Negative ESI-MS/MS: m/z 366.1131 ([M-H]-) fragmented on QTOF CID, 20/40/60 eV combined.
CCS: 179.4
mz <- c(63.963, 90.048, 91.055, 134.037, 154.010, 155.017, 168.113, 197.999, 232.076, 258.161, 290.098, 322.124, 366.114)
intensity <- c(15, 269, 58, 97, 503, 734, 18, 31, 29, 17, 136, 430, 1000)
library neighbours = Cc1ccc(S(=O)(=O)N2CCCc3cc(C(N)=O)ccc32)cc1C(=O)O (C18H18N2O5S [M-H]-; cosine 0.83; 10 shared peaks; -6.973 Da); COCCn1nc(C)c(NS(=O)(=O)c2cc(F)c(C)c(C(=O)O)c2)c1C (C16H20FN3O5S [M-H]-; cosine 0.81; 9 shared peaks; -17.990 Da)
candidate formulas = C16H21N3O5S (+0.5 ppm), C8H21Cl2F2N9O (-2.8 ppm), C9H15F6N7O2 (+3.4 ppm), C11H21F4N3O4S (+4.0 ppm), C9H21F4N7S2 (-8.8 ppm); 101 CHNOPSFCl formulas within 10 ppm
formula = C16H21N3O5S
precursor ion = C16H20N3O5S-
fragments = 322.124 C15H20N3O3S-; 155.017 C7H7O2S-; 154.010 C5H4N3OS-
neutral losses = CO2 (carbon dioxide) to 322.124
smiles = COCCn1nc(C)c(NS(=O)(=O)c2ccc(C(=O)O)cc2C)c1C
